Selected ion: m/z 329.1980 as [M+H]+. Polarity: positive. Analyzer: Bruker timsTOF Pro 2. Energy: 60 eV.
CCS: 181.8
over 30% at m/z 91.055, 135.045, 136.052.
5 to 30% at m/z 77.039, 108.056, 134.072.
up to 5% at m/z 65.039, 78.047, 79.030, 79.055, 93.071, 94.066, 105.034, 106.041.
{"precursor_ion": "C18H25N4O2+", "diagnostic_ions": "91.055 = benzyl/tropylium; 77.039 = phenyl", "formula": "C18H24N4O2", "smiles": "COc1cccc(CNC2CCN(c3ncccn3)CC2)c1OC"}
